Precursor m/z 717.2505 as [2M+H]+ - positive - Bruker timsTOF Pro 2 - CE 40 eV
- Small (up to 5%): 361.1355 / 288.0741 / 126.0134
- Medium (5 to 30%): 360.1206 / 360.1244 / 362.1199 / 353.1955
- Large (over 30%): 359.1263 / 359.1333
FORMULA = C16H18N6O2S
GROUPS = thiazole
SMILES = c1nc(-c2noc(C3CCc4nnn(C5CCOCC5)c4C3)n2)cs1
NAME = 1-(oxan-4-yl)-6-[3-(1,3-thiazol-4-yl)-1,2,4-oxadiazol-5-yl]-4,5,6,7-tetrahydro-1H-1,2,3-benzotriazole
